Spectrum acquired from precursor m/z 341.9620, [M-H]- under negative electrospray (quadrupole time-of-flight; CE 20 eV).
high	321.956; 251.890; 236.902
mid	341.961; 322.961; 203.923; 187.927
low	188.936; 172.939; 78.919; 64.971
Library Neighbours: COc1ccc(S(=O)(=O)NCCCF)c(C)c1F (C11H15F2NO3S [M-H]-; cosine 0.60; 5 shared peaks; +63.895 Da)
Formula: C10H12BrF2NO3S
Smiles: CCC(CO)NS(=O)(=O)c1ccc(F)c(Br)c1F
